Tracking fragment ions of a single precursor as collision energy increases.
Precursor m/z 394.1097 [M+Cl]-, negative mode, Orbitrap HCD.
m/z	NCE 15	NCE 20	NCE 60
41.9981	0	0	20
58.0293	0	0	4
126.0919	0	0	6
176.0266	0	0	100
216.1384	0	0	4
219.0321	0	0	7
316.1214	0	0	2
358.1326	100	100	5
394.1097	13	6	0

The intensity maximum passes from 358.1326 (C19H21ClN3O2-) at low energy to 176.0266 (C10H7ClN-) at high energy.
{"fragments": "358.1326 C19H21ClN3O2-; 176.0266 C10H7ClN-; 41.9981 CNO-", "formula": "C19H22ClN3O2", "smiles": "CC(=O)NC1CCC(NC(=O)c2cc(-c3ccc(Cl)cc3)c[nH]2)CC1"}
